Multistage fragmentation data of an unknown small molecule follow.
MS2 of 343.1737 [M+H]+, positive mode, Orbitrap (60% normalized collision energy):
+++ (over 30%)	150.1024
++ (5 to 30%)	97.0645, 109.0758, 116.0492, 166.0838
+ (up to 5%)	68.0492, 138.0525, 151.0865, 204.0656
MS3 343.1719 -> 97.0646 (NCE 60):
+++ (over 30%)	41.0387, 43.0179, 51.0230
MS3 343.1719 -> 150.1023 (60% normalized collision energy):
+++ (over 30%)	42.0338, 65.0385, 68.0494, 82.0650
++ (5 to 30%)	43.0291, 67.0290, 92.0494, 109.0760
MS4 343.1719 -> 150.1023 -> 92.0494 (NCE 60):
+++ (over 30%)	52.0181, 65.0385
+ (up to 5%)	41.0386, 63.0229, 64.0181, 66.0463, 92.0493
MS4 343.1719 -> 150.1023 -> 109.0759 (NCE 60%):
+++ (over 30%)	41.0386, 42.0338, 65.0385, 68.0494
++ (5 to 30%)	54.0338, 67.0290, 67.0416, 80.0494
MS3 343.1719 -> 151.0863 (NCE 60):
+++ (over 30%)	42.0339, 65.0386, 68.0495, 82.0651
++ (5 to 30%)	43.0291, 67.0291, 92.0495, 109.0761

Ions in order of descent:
C16H22F3N4O+ -(C10H13F3N4)-> C6H9O+
C16H22F3N4O+ -(C8H10F3NO)-> C8H12N3+ -(C2H6N2)-> C6H6N+
C16H22F3N4O+ -(C8H10F3NO)-> C8H12N3+ -(C2H3N)-> C6H9N2+
Which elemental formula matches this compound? C16H21F3N4O
Deduced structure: Cc1nc(NC(=O)C2CCCN(CC(F)(F)F)C2)cc(C2CC2)n1
